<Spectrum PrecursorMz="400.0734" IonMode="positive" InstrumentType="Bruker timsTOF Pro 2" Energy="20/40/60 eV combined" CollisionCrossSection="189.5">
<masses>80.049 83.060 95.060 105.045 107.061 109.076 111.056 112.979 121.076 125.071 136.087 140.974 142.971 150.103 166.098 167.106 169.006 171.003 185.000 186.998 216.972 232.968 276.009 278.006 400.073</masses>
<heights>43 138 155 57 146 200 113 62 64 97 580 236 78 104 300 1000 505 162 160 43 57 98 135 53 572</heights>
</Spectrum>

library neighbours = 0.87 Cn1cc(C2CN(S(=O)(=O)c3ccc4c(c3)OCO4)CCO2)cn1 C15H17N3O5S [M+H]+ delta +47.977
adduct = [M+H]+
candidate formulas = C16H18ClN3O5S (+1.4 ppm), C17H19ClFN3OS2 (+4.8 ppm), C22H10F5NO (-5.3 ppm); 207 CHNOPSFCl formulas within 10 ppm
formula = C16H18ClN3O5S
smiles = Cn1cc(C2CN(S(=O)(=O)c3cc4c(cc3Cl)OCCO4)CCO2)cn1
